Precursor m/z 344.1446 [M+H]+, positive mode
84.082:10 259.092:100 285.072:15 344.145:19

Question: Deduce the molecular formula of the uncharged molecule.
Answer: C15H22FN3O3S
Question: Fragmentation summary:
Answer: 285.072 C12H14FN2O3S+, 259.092 C11H16FN2O2S+, 84.082 C5H10N+
Question: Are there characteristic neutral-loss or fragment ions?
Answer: 84.082 = tetrahydropyridinium (piperidine type)
Question: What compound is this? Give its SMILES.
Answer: CC(C)NC(=O)N1CCCC(NS(=O)(=O)c2cccc(F)c2)C1
Question: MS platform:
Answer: Bruker timsTOF Pro 2
Question: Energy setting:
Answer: 20 eV
Question: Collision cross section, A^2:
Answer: 178.6
